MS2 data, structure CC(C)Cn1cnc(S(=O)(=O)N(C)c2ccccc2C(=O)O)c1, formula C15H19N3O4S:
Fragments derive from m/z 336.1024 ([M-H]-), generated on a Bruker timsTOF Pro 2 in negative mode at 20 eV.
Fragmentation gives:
ABUNDANT (over 30%): 187.054 [C7H11N2O2S-], 228.151, 236.050 [C10H10N3O2S-], 292.112 [C14H18N3O2S-], 336.102 [C15H18N3O4S-] | LESS ABUNDANT (5 to 30%): 172.088 | LOW ABUNDANCE (up to 5%): 123.092 [C7H11N2-]
Collision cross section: 244.2
